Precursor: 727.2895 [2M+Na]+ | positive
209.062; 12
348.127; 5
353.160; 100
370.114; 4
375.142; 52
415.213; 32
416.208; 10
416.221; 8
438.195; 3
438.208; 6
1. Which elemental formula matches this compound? C17H19F3N4O
2. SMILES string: CC1(C)CC(NC(=O)Nc2ccn(CC(F)(F)F)n2)c2ccccc21
3. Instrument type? Bruker timsTOF Pro 2
4. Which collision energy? 20 eV
5. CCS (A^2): 257.6
